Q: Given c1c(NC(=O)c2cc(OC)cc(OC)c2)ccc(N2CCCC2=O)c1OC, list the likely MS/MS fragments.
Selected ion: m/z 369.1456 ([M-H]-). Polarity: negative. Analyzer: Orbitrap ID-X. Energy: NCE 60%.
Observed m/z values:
mz,intensity,formula
61.9879,78,
95.0135,40,
122.0371,50,C7H6O2-
123.0091,6,
138.0321,6,
148.0277,7,
162.0559,30,C9H8NO2-
217.0620,100,C11H9N2O3-
284.0935,27,C16H14NO4-
297.0886,21,C16H13N2O4-
353.1154,7,C19H17N2O5-
